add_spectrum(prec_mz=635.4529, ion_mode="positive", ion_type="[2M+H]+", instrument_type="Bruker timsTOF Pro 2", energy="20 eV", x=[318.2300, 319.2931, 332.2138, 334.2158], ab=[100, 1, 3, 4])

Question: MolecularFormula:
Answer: C17H27N5O
Question: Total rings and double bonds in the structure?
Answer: 7
